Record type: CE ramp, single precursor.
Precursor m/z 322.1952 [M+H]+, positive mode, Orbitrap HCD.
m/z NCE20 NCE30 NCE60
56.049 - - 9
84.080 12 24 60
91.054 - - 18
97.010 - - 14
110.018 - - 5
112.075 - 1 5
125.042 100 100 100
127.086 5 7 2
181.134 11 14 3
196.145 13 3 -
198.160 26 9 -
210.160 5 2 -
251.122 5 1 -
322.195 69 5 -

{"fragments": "198.160 C10H20N3O+, 196.145 C10H18N3O+, 181.134 C10H17N2O+, 125.042 C7H9S+, 97.010 C5H5S+, 91.054 C7H7+, 84.080 C5H10N+", "formula": "C17H27N3OS", "smiles": "C1CCCN1C1CCCN(C(=O)NCc2ccc(CC)s2)C1"}
